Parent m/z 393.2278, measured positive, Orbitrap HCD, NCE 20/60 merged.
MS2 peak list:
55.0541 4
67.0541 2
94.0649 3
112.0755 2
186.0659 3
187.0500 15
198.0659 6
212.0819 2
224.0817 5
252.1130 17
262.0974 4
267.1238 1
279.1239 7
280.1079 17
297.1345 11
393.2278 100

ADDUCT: [M+H]+
FORMULA: C23H28N4O2
SMILES: O=C(NC1CCCCCC1)C1CCCN(c2ncnc3c2oc2ccccc23)C1
